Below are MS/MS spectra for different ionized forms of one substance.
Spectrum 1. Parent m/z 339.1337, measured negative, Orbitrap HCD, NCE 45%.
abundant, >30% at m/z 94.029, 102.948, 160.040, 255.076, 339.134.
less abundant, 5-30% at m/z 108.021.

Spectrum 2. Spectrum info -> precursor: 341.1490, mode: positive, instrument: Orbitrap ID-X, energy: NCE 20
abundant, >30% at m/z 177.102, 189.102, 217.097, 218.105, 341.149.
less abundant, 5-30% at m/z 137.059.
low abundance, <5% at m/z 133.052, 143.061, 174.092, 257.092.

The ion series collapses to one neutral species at 340.1410 from 339.1337 as [M-H]-, 340.1417 from 341.1490 as [M+H]+.
1. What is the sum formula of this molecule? C19H20N2O4
2. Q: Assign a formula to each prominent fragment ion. from the [M-H]- precursor, 255.076 C14H11N2O3-, 160.040 C9H6NO2-, 108.021 C6H4O2-
3. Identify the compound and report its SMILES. c1cc(N2CCCC2=O)ccc1NC(=O)COc1ccc(OC)cc1
